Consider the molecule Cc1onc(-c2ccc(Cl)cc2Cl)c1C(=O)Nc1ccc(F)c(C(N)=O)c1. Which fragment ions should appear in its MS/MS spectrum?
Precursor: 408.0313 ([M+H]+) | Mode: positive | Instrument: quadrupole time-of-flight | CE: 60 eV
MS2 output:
ion 108.025: 0.16 / ion 156.961: 0.21 / ion 164.015: 0.21 / ion 183.972: 1.00 / ion 211.967: 0.44
